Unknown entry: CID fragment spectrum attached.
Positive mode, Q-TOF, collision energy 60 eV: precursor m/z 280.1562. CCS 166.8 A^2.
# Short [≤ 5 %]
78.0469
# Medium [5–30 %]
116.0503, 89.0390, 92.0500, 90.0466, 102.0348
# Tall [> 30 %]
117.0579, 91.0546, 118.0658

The [M+H]+ assignment implies a neutral mass of 280.1562 - 1.0073 = 279.1489 Da.
Q: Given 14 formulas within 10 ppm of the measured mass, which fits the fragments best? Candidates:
C16H17N5 +1.9 ppm, 100%
C13H18FN5O -2.2 ppm, 100%
C15H22ClN3 -4.7 ppm, 100%
C10H19F2N5O2 -6.3 ppm, 36%
C15H21NO4 +6.7 ppm, 100%
Parsimony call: C16H17N5 (+1.9 ppm, RDBE 11) beats C15H22ClN3, which covers the fragments equally but needs more heteroatom kinds.
Assign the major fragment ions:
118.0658 C8H8N+, loss of C8H10N4
117.0579 C8H7N+, loss of C8H11N4
116.0503 C8H6N+, loss of C8H12N4
102.0348 C7H4N+, loss of C9H14N4
92.0500 C6H6N+, loss of C10H12N4
91.0546 C7H7+, loss of C9H11N5; benzyl/tropylium
90.0466 C7H6+, loss of C9H12N5
89.0390 C7H5+, loss of C9H13N5
Interpreted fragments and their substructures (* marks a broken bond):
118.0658 *NCc1ccc(*)c(C)c1
117.0579 *NCc1ccc(*)c(C)c1
116.0503 *NCc1ccc(*)c(C)c1
92.0500 *c1cccc(C)n1
It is 6-methyl-N-{[3-methyl-4-(1H-1,2,4-triazol-1-yl)phenyl]methyl}pyridin-2-amine, C16H17N5; SMILES string Cc1cccc(NCc2ccc(-n3cncn3)c(C)c2)n1.
